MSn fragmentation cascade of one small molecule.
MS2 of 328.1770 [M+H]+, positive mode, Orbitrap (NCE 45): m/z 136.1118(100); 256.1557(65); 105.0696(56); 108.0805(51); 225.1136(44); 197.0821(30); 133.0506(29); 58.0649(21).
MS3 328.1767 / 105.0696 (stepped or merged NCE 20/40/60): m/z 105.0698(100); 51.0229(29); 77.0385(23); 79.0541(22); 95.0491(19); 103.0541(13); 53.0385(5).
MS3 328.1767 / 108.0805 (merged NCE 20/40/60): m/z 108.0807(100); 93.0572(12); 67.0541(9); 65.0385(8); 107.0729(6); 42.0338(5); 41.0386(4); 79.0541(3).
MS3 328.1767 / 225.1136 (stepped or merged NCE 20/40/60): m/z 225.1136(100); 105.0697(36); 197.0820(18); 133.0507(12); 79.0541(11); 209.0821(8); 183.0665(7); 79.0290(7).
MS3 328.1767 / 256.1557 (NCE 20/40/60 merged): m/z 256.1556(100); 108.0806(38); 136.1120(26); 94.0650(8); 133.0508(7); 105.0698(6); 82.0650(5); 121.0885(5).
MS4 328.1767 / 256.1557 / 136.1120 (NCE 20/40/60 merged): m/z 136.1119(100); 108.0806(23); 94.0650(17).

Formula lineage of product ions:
C17H22N5O2+, minus C9H13N5O2 gives C8H9+
C17H22N5O2+, minus C10H12N4O2 gives C7H10N+
C17H22N5O2+, minus C4H9NO2 gives C13H13N4+
C17H22N5O2+, minus C3H4O2 gives C14H18N5+, minus C5H4N4 gives C9H14N+
Formula	C17H21N5O2
Smiles	CC1OC2(CC3CCC(C2)N3c2nccnc2C#N)CN(C)C1=O
